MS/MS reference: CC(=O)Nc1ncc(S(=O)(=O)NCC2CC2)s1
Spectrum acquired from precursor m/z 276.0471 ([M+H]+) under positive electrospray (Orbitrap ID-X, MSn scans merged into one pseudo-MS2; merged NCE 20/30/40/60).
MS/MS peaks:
43.0177:3[C2H3O+] 43.0291:3 55.0541:3[C4H7+] 57.9872:4 58.9949:4 59.9901:3[CH2NS+] 72.9980:36[C2H3NS+] 100.0089:29[C3H4N2S+] 101.0167:9[C3H5N2S+] 179.9896:96[C3H6N3O2S2+] 191.9895:12[C4H6N3O2S2+] 234.0366:100[C7H12N3O2S2+] 276.0471:13[C9H14N3O3S2+]
